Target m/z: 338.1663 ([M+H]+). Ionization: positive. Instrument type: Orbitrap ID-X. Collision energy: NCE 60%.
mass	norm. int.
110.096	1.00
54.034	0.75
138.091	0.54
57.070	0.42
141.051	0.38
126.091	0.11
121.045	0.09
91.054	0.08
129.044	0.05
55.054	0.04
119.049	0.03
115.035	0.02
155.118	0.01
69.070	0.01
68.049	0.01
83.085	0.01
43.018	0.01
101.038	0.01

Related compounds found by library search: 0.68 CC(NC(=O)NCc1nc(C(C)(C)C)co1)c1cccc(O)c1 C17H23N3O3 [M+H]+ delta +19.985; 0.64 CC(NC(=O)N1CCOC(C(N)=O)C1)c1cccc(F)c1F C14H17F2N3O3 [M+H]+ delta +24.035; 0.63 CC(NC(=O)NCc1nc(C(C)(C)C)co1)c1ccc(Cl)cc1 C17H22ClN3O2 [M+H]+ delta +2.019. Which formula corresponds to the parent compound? C17H21F2N3O2. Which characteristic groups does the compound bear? urea; benzene ring; aryl fluoride. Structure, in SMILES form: CC(NC(=O)NCc1nc(C(C)(C)C)co1)c1cccc(F)c1F.
